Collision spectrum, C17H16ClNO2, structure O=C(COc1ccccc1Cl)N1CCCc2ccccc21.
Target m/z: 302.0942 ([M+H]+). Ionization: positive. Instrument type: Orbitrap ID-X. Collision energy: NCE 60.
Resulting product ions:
118.0648 905
132.0805 502
133.0883 490
146.0963 116
174.0913 999
